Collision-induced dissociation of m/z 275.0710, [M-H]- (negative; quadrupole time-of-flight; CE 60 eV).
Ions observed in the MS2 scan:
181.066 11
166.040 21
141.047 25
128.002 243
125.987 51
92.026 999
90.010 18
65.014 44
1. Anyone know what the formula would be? C13H13ClN4O
2. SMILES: Clc1cncnc1NCc1cccc(C(=O)NC)c1
